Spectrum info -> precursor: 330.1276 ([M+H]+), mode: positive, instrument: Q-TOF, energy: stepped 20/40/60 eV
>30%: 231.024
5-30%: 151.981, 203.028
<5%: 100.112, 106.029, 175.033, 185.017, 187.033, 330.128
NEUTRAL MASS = 329.1198
PRECURSOR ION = C17H20N3O2S+
FRAGMENTS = 231.024 C11H7N2O2S+; 203.028 C10H7N2OS+; 151.981 C6H2NO2S+
FORMULA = C17H19N3O2S
RDBE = 10
GROUPS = amide, pyridine, thiophene
SMILES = C=C(C)CN(CC)C(=O)c1sccc1NC(=O)c1ccncc1
